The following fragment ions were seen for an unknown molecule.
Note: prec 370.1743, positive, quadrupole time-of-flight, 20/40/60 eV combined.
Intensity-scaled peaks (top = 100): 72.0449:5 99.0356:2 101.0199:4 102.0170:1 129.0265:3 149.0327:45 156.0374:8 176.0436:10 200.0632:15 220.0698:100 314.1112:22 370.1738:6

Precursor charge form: [M+H]+. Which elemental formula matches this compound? C18H22F3N3O2. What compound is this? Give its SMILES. CC(C)(C)c1ccc(OCCNC(=O)Cn2ccc(C(F)(F)F)n2)cc1.
